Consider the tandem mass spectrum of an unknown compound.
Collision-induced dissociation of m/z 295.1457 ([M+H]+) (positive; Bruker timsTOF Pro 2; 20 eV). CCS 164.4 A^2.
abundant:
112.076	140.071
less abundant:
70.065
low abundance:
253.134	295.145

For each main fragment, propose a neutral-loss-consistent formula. 140.071 C7H10NO2+, 112.076 C6H10NO+, 70.065 C4H8N+
Give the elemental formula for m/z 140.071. C7H10NO2+
List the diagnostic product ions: 70.065 = pyrrolinium (proline/pyrrolidine immonium)
What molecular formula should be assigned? C15H19FN2O3
IHD? 7
Anyone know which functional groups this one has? amide; benzene ring; pyrrolidine; aryl fluoride
Resolved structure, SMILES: CC(=O)N1CCCC1C(=O)NCCOc1cccc(F)c1
Putative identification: 1-acetyl-N-[2-(3-fluorophenoxy)ethyl]pyrrolidine-2-carboxamide
